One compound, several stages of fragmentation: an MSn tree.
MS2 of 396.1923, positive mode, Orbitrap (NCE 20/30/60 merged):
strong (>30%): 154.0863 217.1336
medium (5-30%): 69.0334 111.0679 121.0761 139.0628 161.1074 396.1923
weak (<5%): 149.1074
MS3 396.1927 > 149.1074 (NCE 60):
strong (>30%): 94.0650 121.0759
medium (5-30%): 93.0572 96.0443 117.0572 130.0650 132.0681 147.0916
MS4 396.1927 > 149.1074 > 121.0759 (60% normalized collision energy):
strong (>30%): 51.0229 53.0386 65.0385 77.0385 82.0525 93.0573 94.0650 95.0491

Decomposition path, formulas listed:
C22H26N3O4+ -(C13H13NO4)-> C9H13N2+ -(C2H4)-> C7H9N2+
Question: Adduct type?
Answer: [M+H]+
Question: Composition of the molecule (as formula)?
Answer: C22H25N3O4
Question: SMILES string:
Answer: COc1cc(NC(=O)Nc2ccc3c(c2)CCCN3C(=O)C2CC2)cc(OC)c1
